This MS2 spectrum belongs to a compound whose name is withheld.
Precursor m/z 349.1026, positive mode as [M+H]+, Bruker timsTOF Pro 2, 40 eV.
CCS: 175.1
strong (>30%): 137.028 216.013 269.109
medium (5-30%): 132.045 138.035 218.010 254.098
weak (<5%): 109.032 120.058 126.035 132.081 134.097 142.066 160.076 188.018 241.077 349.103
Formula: C17H17FN2O3S
Smiles: CS(=O)(=O)Nc1cc(C(=O)N2CCCc3ccccc32)ccc1F
Name: N-[2-fluoro-5-(1,2,3,4-tetrahydroquinoline-1-carbonyl)phenyl]methanesulfonamide
